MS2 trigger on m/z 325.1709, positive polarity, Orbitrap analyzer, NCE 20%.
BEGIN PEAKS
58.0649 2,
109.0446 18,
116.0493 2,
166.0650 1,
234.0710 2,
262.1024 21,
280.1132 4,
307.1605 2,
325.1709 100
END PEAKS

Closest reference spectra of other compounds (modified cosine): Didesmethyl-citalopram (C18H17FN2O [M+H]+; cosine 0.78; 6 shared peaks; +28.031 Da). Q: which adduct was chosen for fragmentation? [M+H]+. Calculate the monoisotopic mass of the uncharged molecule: 324.1638. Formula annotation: C20H21FN2O. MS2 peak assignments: 280.1132 C18H15FNO+, 262.1024 C18H13FN+, 109.0446 C7H6F+. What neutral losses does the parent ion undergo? C2H7N (dimethylamine or ethylamine) to 280.1132. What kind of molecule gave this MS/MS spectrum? Phenylbutylamines. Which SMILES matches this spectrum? CN(C)CCCC1(c2ccc(F)cc2)OCc2cc(C#N)ccc21. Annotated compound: Escitalopram.
